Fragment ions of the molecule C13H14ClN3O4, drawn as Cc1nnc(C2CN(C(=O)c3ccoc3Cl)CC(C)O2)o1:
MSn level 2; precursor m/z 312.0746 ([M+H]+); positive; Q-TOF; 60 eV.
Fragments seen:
**tall, over 30%** 128.974 [C5H2ClO2+]; 86.964; 72.985 [C3H2Cl+]
**medium, 5 to 30%** 100.979 [C4H2ClO+]
